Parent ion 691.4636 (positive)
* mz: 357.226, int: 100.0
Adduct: [2M+Na]+
Formula: C18H30N4O2
Instrument: Bruker timsTOF Pro 2
Collision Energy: 40 eV
Ccs: 267.9
